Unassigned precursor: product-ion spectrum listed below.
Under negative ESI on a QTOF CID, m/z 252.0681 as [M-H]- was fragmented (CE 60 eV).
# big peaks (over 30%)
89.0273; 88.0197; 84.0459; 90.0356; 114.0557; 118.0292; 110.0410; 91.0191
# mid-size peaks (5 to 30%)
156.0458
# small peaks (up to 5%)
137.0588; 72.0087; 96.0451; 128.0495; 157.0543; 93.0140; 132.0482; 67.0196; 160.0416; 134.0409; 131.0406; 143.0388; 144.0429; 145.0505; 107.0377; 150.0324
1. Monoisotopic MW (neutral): 253.0750
2. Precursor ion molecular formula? C12H11FNO4-
3. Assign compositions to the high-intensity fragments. 118.0292 C7H4NO-; 114.0557 C5H8NO2-; 89.0273 C6H3N-; 88.0197 C6H2N-; 84.0459 C4H6NO-
4. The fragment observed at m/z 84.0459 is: C4H6NO-
5. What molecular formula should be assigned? C12H12FNO4
6. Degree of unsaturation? 7
7. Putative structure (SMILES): O=C(O)c1ccc(F)c(NC(=O)C2CCCO2)c1
8. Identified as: 4-fluoro-3-[(2S)-oxolane-2-amido]benzoic acid
